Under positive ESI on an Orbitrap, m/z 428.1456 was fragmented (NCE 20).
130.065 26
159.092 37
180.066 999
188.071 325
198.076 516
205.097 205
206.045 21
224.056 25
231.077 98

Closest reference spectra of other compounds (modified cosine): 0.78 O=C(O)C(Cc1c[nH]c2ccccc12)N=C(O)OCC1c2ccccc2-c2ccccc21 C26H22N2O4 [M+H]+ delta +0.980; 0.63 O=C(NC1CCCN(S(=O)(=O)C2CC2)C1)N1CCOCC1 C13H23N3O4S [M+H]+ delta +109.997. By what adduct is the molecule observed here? [M+H]+. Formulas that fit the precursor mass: C17H26ClN7S2 (+0.8 ppm), C21H21N3O7 (+0.9 ppm), C19H23F2N3O4S (+1.4 ppm); 97 CHNOPSFCl formulas within 5 ppm. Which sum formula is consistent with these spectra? C21H21N3O7. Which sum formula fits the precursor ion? C21H22N3O7+. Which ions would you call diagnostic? 159.092 = tryptophan immonium, 130.065 = indolylmethyl (quinolinium). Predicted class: Organic acids and derivatives > Carboxylic acids and derivatives. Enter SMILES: COc1cc(NC(=O)NC(Cc2c[nH]c3ccccc23)C(=O)O)c(C(=O)O)cc1OC.
